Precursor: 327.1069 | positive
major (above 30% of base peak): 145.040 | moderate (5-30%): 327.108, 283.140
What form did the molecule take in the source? [M+H]+. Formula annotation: C14H13F3N4O2. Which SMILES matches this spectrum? NC(=O)C1CN(C(=O)c2ccc3[nH]cnc3c2)CC1C(F)(F)F. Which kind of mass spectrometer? Bruker timsTOF Pro 2. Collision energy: 20 eV. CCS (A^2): 196.6.
